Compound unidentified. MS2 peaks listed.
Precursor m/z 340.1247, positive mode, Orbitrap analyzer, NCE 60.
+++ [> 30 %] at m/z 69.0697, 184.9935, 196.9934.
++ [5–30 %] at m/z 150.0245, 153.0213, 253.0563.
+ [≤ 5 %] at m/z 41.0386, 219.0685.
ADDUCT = [M+H]+
NEUTRAL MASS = 339.1172
PRECURSOR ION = C16H23ClN3OS+
FRAGMENTS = 196.9934 C8H6ClN2S+; 184.9935 C7H6ClN2S+; 69.0697 C5H9+
FORMULA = C16H22ClN3OS
RDBE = 7
GROUPS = amide, aniline nitrogen, benzene ring, piperidine, aryl chloride
SMILES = O=C(NC(=S)Nc1cccc(Cl)c1N1CCCCC1)C(C)C
